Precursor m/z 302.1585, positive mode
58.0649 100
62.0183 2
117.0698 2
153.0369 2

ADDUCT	[M+H]+
CANDIDATE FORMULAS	C8H24N5O5P (-0.9 ppm), C10H25ClFN5S (+3.0 ppm), C18H23NOS (+3.9 ppm); 12 CHNOPSFCl formulas within 5 ppm
FORMULA	C18H23NOS
PRECURSOR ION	C18H24NOS+
SMILES	CN(C)CCC(Sc1ccccc1OC)c1ccccc1
INSTRUMENT	Orbitrap ID-X
COLLISION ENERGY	NCE 30
